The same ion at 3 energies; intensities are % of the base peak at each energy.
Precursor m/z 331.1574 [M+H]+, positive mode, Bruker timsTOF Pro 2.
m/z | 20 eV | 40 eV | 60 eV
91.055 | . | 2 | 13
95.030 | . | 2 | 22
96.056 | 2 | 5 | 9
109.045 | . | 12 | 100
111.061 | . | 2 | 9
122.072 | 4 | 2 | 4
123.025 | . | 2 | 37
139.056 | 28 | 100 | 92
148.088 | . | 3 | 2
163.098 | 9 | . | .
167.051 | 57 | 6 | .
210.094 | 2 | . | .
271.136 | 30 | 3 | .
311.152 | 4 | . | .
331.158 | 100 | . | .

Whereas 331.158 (C17H20FN4O2+) is the most intense fragment under gentle conditions, 109.045 (C7H6F+) prevails under harsh ones.
Question: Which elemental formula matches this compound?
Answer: C17H19FN4O2
Question: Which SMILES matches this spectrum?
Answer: COC(=O)C(c1ccc(F)cc1)N1CCN(c2cnccn2)CC1
